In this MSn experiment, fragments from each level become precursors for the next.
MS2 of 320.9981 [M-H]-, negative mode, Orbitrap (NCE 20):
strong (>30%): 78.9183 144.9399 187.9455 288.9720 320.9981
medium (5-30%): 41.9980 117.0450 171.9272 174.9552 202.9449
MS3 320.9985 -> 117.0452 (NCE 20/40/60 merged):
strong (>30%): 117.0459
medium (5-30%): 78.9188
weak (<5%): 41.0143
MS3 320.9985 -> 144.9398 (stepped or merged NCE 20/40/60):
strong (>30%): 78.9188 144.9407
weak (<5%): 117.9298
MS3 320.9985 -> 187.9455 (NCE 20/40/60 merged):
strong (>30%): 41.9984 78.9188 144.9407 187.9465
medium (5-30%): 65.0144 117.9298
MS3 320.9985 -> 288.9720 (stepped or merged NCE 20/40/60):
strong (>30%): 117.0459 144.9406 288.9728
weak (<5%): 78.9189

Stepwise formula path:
C12H10BrN4O2- -(C5H5BrN2O2)-> C7H5N2-
C12H10BrN4O2- -(C9H8N2O2)-> C3H2BrN2-
C12H10BrN4O2- -(C8H7NO)-> C4H3BrN3O-
C12H10BrN4O2- -(CH4O)-> C11H6BrN4O-
{"formula": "C12H11BrN4O2", "smiles": "N(=Cc1ccccc1OC)NC(=O)c1[nH]ncc1Br"}
